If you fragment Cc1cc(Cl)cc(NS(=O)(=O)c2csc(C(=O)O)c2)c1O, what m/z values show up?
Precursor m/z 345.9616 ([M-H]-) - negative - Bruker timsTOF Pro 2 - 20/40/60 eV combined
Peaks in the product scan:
146.9580 (999), 82.9967 (411), 301.9731 (136)
CCS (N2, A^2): 162.3
